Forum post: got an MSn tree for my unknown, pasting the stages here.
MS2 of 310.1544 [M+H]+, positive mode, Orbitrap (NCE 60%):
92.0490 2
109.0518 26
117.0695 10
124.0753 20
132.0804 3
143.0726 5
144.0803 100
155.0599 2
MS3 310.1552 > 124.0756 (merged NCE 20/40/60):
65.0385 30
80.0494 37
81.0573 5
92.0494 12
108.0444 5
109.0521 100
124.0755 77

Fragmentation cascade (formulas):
C18H20N3O2+ -(C11H10N2O)-> C7H10NO+
Question: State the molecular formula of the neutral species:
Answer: C18H19N3O2
Question: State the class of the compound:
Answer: Benzenoids > Benzene and substituted derivatives
Question: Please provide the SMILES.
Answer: COc1ccccc1NC(=O)NCCc1c[nH]c2ccccc12
